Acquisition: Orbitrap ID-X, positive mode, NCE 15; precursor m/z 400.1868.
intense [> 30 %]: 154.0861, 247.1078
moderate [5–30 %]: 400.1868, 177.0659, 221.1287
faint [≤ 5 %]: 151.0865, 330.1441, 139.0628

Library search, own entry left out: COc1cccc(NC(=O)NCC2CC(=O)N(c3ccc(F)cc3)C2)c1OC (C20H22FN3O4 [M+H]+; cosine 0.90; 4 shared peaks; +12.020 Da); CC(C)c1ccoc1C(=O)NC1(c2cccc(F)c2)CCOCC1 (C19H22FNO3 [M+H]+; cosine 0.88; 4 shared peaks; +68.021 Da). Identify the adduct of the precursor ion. [M+H]+. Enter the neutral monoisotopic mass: 399.1794. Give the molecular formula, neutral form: C21H25N3O5. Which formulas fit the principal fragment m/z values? 247.1078 C13H15N2O3+; 221.1287 C12H17N2O2+; 177.0659 C9H9N2O2+; 154.0861 C8H12NO2+. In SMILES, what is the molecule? COc1cccc(NC(=O)Nc2ccc3c(c2)N(C)C(=O)C(C)(C)CO3)c1OC.
